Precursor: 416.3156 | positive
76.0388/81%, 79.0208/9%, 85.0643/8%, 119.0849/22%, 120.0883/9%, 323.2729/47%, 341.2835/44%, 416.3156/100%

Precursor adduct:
[M+H-H2O]+
Neutral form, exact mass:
433.3192
Which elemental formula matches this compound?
C26H43NO4
Anyone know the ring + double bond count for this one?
6
Where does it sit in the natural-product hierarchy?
Terpenoids > Steroids > Cholane steroids
What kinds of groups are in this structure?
carboxylic acid, amide, alcohol, steroid-type tetracycle
Please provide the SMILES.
CC(CCC(=O)NCC(=O)O)C1CCC2C3CCC4CC(O)CCC4(C)C3CCC12C
Annotated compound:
Glycolithocholic acid
Commonly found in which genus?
Homo
Instrument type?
Orbitrap ID-X
Which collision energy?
20% (normalized)
